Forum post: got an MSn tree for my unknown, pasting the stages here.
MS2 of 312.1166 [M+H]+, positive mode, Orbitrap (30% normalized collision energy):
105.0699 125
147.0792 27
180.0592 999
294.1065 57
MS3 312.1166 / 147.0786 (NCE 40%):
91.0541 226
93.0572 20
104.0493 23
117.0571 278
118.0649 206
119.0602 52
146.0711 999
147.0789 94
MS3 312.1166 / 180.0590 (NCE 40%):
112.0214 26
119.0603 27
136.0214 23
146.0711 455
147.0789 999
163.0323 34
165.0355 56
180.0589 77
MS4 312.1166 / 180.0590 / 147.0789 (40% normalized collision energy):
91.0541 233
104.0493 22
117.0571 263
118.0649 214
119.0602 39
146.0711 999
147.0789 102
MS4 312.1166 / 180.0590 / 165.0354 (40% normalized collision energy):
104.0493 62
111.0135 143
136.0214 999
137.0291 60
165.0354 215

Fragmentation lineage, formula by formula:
C17H18N3OS+, minus C9H8O gives C8H10N3S+, minus HS gives C8H9N3+
C17H18N3OS+, minus C9H8O gives C8H10N3S+, minus CH3 gives C7H7N3S+
{"formula": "C17H17N3OS", "smiles": "C(=O)(CCc1ccccc1)Nc1cc(-c2ccn[nH]2)sc1C", "name": "N-[2-METHYL-5-(1H-PYRAZOL-5-YL)THIOPHEN-3-YL]-3-PHENYLPROPANAMIDE"}
